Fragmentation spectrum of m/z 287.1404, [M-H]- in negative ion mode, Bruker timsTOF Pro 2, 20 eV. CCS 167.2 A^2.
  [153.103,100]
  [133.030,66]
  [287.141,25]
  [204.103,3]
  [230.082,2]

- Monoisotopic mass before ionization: 288.1474
- Formulas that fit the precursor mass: C16H20N2O3 (+1.0 ppm), C14H22F2N2S (+1.7 ppm), C12H24F3O2P (+3.7 ppm); 20 CHNOPSFCl formulas within 10 ppm
- Elemental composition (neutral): C16H20N2O3
- Formula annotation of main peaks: 204.103 C12H14NO2-; 153.103 C8H13N2O-; 133.030 C8H5O2-
- Write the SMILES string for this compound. O=C(NC1CC1)C1CCCN1C(=O)Cc1ccccc1O
